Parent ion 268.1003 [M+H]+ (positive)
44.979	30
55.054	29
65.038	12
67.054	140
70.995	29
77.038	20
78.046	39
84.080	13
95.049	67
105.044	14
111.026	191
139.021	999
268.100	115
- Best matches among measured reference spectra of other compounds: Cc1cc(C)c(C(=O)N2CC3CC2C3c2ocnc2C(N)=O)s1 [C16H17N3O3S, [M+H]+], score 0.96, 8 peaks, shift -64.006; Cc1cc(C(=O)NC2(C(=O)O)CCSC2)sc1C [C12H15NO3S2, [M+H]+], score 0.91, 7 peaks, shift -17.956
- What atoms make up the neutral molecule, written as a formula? C13H17NO3S
- The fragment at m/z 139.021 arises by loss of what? C6H11NO2
- Can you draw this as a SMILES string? Cc1cc(C(=O)N(CC(=O)O)CC2CC2)c(C)s1
- Can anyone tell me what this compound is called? 2-[N-(cyclopropylmethyl)-1-(2,5-dimethylthiophen-3-yl)formamido]acetic acid
- Instrument: Orbitrap ID-X
- Energy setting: stepped or merged NCE 15/20/60
